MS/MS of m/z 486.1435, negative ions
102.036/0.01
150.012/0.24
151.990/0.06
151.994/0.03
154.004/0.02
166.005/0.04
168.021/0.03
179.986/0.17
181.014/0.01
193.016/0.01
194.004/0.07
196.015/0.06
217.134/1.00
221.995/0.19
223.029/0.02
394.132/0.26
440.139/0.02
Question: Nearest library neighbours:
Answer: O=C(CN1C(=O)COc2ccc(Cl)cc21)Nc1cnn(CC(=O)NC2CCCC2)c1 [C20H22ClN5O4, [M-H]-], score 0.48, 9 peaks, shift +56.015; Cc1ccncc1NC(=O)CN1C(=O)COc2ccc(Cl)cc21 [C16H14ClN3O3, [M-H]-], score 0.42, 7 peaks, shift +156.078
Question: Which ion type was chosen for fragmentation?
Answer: [M+HCOO]-
Question: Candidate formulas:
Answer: C23H24ClN3O4 (-0.5 ppm), C17H26ClF2N3O6 (-5.7 ppm), C17H24N5O7P (+9.0 ppm), C28H24ClNO2 (-9.7 ppm); 223 CHNOPSFCl formulas within 10 ppm
Question: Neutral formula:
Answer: C23H24ClN3O4
Question: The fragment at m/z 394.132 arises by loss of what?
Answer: C2H4O4
Question: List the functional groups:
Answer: amide; lactam; benzene ring; piperidine; aryl chloride
Question: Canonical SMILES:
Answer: O=C(NCc1ccccc1)C1CCN(C(=O)CN2C(=O)COc3ccc(Cl)cc32)CC1
Question: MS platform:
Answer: Bruker timsTOF Pro 2
Question: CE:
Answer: 40 eV
Question: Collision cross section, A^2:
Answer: 214.6
